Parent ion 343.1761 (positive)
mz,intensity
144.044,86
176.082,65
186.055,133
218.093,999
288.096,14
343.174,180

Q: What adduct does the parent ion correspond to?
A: [M+H]+
Q: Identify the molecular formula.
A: C18H22N4O3
Q: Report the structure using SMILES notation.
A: Cc1onc(-c2ccccc2)c1C(=O)NNC(=O)NC1CCCCC1
Q: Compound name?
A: N-cyclohexyl-2-[(5-methyl-3-phenylisoxazol-4-yl)carbonyl]hydrazinecarboxamide
Q: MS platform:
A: Orbitrap ID-X
Q: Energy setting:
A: NCE 20
